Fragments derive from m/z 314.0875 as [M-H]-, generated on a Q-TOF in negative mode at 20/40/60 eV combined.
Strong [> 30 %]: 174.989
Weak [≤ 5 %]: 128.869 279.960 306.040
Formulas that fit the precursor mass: C7H13ClF3N9 (+4.2 ppm), C14H21NO3S2 (-4.8 ppm), C13H21Cl2F2NO (-6.5 ppm), C18H10FN5 (+8.7 ppm), C11H14FN5O5 (-9.9 ppm); 46 CHNOPSFCl formulas within 10 ppm
Formula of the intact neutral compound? C14H21NO3S2
Fragment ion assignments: 174.989 C6H7O2S2-
Compound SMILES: CCCC1CC1C(=O)NCc1ccc(S(=O)(=O)CC)s1
